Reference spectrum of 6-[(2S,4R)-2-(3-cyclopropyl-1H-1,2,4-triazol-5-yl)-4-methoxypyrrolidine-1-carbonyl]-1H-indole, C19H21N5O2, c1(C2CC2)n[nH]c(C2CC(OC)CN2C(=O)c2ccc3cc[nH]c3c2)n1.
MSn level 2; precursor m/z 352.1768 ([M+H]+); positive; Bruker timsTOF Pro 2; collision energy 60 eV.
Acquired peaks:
mass <- c(89.039, 116.050, 144.045)
int <- c(10, 100, 46)
label <- c(NA, "C8H6N+", "C9H6NO+")
